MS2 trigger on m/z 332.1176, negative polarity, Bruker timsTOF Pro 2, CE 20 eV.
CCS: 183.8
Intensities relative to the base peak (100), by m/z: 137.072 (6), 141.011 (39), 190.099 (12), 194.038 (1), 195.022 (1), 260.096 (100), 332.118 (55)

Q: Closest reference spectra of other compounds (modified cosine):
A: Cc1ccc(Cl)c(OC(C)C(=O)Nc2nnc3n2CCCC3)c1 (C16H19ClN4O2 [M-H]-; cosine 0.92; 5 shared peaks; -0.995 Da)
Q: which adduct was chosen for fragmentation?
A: [M-H]-
Q: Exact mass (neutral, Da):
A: 333.1244
Q: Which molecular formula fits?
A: C17H20ClN3O2
Q: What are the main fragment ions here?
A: 260.096 C14H15ClN3-, 190.099 C10H12N3O-, 141.011 C7H6ClO-
Q: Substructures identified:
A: amide; benzene ring; pyrazole; aryl chloride
Q: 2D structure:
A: Cc1cc(OC(C)C(=O)Nc2c3c(nn2C)CCC3)ccc1Cl
